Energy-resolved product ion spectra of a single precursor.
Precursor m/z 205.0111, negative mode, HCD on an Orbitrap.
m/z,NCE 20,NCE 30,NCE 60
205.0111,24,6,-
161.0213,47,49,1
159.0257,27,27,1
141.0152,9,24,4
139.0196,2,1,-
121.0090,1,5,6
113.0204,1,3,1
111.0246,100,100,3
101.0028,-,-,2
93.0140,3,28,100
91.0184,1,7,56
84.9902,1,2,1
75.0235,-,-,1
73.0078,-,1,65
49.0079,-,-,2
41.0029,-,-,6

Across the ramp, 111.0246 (C6H4FO-) is the base peak at the low end and 93.0140 (C6H2F-) at the high end.
{"adduct": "[M-H]-", "formula": "C8H5F3O3", "smiles": "O=C(O)c1ccc(OC(F)F)c(F)c1", "name": "4-(difluoromethoxy)-3-fluorobenzoic acid"}
